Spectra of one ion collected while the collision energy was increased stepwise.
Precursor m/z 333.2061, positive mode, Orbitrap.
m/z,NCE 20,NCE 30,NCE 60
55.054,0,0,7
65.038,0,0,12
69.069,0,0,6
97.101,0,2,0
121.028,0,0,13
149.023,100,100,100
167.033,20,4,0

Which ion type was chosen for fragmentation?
[M+H]+
For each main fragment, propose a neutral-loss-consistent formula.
167.033 C8H7O4+, 149.023 C8H5O3+, 121.028 C7H5O2+, 65.038 C5H5+
What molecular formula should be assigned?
C20H28O4
Putative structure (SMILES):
CCCCC1CCC(C(C)OC(=O)c2ccccc2C(=O)O)CC1
